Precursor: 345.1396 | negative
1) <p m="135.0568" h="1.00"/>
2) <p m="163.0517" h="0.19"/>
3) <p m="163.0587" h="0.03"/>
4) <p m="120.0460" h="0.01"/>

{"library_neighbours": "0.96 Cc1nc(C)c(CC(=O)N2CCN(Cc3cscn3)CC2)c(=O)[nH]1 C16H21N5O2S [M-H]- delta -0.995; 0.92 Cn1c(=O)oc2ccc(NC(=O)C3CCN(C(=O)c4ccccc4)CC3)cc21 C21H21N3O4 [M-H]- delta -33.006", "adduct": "[M-H]-", "neutral_mass": "346.1463", "formula": "C17H22N4O2S", "smiles": "Cc1nc(C)c(CC(=O)N2CCN(Cc3cccs3)CC2)c(=O)[nH]1", "name": "2,6-dimethyl-5-(2-oxo-2-{4-[(thiophen-2-yl)methyl]piperazin-1-yl}ethyl)-3,4-dihydropyrimidin-4-one", "instrument": "Bruker timsTOF Pro 2", "collision_energy": "60 eV", "ccs": "184.2"}
